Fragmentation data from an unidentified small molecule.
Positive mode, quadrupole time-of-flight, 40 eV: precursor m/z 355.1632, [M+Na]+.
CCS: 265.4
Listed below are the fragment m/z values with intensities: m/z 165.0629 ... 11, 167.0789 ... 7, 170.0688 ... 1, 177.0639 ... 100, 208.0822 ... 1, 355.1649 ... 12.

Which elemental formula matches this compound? C18H24N2O4. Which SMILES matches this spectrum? COC1CC(C(N)=O)N(C(=O)COc2ccc3c(c2)CCCC3)C1.
